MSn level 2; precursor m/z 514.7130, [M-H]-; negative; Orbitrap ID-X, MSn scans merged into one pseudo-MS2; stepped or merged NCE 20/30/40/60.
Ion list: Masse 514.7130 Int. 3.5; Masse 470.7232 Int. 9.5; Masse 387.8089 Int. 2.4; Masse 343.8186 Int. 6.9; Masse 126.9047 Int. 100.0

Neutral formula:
C7H3I3O3
For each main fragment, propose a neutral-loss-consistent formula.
470.7232 C6H2I3O-; 343.8186 C6H2I2O-; 126.9047 I-
What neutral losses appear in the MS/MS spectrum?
CO2 (carbon dioxide) to 470.7232
Are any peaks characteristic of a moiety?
126.9047 = iodide
What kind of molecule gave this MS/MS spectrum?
Benzoic acids and derivatives
Name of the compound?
3-Hydroxy-2,4,6-triiodobenzoic acid
Output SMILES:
O=C(O)c1c(I)cc(I)c(O)c1I
